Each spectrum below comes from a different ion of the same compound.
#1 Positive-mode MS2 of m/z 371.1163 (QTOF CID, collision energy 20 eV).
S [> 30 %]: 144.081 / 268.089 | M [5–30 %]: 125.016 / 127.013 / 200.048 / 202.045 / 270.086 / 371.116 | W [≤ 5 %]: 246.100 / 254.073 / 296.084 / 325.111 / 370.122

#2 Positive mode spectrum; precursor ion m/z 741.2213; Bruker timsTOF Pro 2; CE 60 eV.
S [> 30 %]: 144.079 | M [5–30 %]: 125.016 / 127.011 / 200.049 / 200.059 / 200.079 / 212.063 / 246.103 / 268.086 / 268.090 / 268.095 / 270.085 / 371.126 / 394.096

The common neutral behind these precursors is 370.1090 from 371.1163 as [M+H]+, 370.1070 from 741.2213 as [2M+H]+.
FORMULA: C20H19ClN2O3
FRAGMENTS: from the [2M+H]+ precursor, 144.079 C10H10N+; 125.016 C7H6Cl+
SMILES: Cc1cccc2[nH]cc(CC(=O)N(CC(=O)O)Cc3ccc(Cl)cc3)c12
